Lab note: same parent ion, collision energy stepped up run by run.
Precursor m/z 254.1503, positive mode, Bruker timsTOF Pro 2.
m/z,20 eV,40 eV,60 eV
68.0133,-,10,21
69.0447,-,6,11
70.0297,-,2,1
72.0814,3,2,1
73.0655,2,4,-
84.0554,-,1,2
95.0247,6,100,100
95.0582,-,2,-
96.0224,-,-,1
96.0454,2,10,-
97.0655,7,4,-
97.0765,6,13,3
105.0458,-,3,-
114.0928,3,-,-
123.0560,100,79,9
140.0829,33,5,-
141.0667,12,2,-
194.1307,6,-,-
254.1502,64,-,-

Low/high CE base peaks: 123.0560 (C6H7N2O+) / 95.0247 (C4H3N2O+).
Ion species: [M+H]+
MS2 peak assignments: 140.0829 C6H10N3O+; 123.0560 C6H7N2O+; 97.0765 C5H9N2+; 96.0454 C5H6NO+; 95.0247 C4H3N2O+; 69.0447 C3H5N2+
Neutral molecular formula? C12H19N3O3
2D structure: CCn1cc(C(=O)NC(C)(CC)CC(=O)O)cn1
